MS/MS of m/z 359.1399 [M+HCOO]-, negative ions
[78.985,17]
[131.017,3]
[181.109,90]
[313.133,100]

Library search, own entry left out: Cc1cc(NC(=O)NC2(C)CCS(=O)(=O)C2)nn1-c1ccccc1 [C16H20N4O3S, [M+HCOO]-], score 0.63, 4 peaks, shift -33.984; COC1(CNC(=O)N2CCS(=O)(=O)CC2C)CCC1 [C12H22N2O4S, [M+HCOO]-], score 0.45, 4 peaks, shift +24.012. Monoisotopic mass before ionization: 314.1413. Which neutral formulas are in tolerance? C13H22N4O3S (+1.4 ppm), C13H20ClFN6 (-1.6 ppm), C12H25Cl2FN4 (-7.4 ppm); 41 CHNOPSFCl formulas within 10 ppm. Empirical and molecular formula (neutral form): C13H22N4O3S. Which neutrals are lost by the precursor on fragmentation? CH2O2 (formic acid from the adduct) to 313.133. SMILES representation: CC(C)c1nn(C)cc1NC(=O)NC1(C)CCS(=O)(=O)C1. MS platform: Bruker timsTOF Pro 2. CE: 20/40/60 eV combined. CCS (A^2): 200.8.
